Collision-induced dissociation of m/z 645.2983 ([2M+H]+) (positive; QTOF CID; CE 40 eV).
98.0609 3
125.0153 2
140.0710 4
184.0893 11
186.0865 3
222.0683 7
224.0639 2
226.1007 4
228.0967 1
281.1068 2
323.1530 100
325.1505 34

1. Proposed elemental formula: C17H23ClN2O2
2. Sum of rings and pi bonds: 7
3. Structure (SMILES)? CC(C)N(Cc1cccc(Cl)c1)C(=O)CC1CCCC(=O)N1
